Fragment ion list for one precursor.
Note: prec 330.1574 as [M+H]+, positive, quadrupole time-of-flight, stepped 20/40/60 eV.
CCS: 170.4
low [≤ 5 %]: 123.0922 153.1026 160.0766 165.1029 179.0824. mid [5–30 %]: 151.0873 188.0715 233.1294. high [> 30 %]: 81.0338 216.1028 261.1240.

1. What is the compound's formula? C16H19N5O3
2. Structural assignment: CN1CC2C(CCCN2C(=O)c2ccc(Cn3ccnn3)o2)C1=O
